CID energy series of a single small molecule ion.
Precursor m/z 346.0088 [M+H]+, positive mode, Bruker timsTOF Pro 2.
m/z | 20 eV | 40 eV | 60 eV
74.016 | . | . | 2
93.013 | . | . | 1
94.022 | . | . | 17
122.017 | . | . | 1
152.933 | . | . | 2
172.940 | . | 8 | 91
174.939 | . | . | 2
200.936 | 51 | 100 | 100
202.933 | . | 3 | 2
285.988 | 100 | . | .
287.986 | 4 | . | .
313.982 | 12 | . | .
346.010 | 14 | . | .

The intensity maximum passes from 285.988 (C11H10BrFNO2+) at low energy to 200.936 (C7H3BrFO+) at high energy.
Peak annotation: 313.982 C12H10BrFNO3+, 285.988 C11H10BrFNO2+, 200.936 C7H3BrFO+, 172.940 C6H3BrF+, 94.022 C6H3F+. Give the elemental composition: C13H13BrFNO4. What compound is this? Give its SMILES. COC(=O)C1CC(O)CN1C(=O)c1cc(Br)ccc1F. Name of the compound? methyl (2S,4R)-1-(5-bromo-2-fluorobenzoyl)-4-hydroxypyrrolidine-2-carboxylate.
